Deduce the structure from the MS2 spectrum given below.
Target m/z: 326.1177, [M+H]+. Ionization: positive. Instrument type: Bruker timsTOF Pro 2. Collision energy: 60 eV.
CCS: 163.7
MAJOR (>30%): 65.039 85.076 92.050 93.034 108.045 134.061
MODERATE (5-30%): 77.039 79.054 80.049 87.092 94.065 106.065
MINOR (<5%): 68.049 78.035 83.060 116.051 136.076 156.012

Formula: C14H19N3O4S
Name: N-{4-[(4-acetylpiperazin-1-yl)sulfonyl]phenyl}acetamide
Smiles: CC(=O)Nc1ccc(S(=O)(=O)N2CCN(C(C)=O)CC2)cc1
